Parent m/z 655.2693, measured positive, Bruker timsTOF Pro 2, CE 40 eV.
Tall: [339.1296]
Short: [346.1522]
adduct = [2M+Na]+
formula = C15H19F3N2O2
precursor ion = C30H38F6N4NaO4+
